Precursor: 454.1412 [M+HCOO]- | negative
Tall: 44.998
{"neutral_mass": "409.1438", "formula": "C22H20FN3O4", "smiles": "O=C(c1ccc(-c2nc3ccc(F)cc3o2)cc1)N1CCN(C(=O)C2(O)CC2)CC1", "instrument": "Orbitrap ID-X", "collision_energy": "NCE 60%"}
